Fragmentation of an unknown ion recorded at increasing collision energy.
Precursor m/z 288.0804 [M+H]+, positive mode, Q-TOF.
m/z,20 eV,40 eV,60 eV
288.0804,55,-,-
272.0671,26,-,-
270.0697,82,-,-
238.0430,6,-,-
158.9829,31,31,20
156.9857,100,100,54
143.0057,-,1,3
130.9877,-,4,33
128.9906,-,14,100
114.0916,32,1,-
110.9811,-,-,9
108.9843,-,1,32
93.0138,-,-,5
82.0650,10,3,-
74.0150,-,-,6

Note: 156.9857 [C7H3ClFO+] is the top peak at low CE, replaced by 128.9906 [C6H3ClF+] once the energy is high.
formula	C13H15ClFNO3
smiles	C1C(OC)CC(CO)N1C(=O)c1ccc(Cl)cc1F
